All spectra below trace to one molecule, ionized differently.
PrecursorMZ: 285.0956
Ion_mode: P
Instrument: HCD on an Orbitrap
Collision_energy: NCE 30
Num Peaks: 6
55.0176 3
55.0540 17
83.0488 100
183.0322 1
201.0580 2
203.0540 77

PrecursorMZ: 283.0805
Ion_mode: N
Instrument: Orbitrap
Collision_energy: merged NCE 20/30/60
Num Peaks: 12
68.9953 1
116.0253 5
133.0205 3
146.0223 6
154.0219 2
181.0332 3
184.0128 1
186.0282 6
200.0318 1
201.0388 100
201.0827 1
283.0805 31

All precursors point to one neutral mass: 284.0883 from 285.0956 as [M+H]+, 284.0878 from 283.0805 as [M-H]-.
{"formula": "C12H11F3N4O", "fragments": "from the [M+H]+ precursor, 203.0540 C7H6F3N4+, 83.0488 C5H7O+, 55.0540 C4H7+", "smiles": "c1(NC(=O)C2CC2C)n[nH]c2nc(C(F)(F)F)ccc12"}
